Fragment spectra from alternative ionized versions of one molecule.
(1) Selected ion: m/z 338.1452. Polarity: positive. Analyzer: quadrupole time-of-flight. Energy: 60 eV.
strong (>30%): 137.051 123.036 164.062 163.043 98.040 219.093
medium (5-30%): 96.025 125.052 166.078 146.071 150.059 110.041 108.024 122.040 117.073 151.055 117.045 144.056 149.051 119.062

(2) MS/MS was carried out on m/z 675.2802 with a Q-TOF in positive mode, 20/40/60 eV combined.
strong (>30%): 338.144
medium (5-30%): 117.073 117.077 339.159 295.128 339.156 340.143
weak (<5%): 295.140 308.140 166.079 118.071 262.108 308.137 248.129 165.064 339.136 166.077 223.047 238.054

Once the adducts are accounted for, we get 337.1379 from 338.1452 as [M+H]+; 337.1365 from 675.2802 as [2M+H]+.
Assigned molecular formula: C15H20FN5OS. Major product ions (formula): from the [M+H]+ precursor, 163.043 C7H4FN4+; 122.040 C7H5FN+; 117.073 C6H13S+; 110.041 C6H5FN+; 108.024 C6H3FN+. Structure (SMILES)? CCSC(C(=O)Nc1cc(-n2nnnc2C)ccc1F)C(C)C.
